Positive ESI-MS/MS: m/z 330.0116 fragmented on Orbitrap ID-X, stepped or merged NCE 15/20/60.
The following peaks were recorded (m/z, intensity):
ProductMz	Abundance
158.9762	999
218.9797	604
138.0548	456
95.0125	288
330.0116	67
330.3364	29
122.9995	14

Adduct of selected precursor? [M+H]+
Write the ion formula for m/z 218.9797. C9H9Cl2S+
So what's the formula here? C14H13Cl2NO2S
What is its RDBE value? 8
In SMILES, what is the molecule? O=C(NCCSCc1c(Cl)cccc1Cl)c1ccco1
